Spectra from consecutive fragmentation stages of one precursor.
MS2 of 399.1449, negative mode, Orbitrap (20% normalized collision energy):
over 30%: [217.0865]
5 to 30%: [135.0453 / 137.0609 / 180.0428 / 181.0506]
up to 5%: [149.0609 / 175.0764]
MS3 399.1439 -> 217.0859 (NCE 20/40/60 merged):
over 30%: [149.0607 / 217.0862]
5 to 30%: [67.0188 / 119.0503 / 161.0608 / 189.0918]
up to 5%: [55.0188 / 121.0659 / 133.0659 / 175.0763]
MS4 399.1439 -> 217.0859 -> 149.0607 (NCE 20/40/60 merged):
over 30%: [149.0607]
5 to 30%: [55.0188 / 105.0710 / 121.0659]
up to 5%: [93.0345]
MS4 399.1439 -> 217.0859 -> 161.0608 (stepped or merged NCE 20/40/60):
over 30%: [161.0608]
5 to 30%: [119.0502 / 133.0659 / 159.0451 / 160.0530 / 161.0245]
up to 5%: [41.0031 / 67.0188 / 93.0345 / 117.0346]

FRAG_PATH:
C22H23O7- -(C9H10O4)-> C13H13O3- -(C4H4O)-> C9H9O2-
C22H23O7- -(C9H10O4)-> C13H13O3- -(C3H4O)-> C10H9O2-
Adduct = [M-H]-
Formula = C22H24O7
Smiles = CC=CC1=CC2=C(CO1)C(=O)C(C)(OC(=O)c1c(C)cc(O)cc1OC)C(O)C2
Name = Kasanosin C
